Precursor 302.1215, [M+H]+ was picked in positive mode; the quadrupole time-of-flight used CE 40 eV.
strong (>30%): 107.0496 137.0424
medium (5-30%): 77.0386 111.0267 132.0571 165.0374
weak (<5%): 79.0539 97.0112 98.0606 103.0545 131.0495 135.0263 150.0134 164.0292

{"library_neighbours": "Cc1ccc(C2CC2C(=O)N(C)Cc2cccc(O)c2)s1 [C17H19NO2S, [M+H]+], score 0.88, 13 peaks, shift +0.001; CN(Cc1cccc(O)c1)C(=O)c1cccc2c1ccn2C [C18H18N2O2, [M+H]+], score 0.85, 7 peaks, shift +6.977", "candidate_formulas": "C15H13F2N5 (+1.1 ppm), C17H19NO2S (+1.9 ppm), C8H20ClN5O5 (-3.6 ppm), C11H21F2NO4S (-5.7 ppm); 36 CHNOPSFCl formulas within 10 ppm", "formula": "C17H19NO2S", "smiles": "Cc1ccsc1C1CC1C(=O)N(C)Cc1ccc(O)cc1"}
